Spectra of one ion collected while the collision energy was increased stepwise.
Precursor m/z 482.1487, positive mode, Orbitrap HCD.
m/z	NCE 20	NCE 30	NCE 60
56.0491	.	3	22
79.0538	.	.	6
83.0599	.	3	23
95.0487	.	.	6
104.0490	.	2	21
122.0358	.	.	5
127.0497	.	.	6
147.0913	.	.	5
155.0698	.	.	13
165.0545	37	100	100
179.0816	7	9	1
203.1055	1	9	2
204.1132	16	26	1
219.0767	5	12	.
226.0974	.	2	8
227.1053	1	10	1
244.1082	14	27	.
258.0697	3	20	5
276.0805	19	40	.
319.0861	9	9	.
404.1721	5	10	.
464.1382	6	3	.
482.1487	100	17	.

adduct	[M+H]+
fragments	258.0697 C13H12N3OS+; 244.1082 C13H14N3O2+; 204.1132 C11H14N3O+; 83.0599 C4H7N2+
formula	C23H23N5O5S
smiles	c1(-c2ccc(OC)c(OC)c2)nnc(SCC(=O)Nc2c(C)n(C)n(-c3ccccc3)c2=O)o1
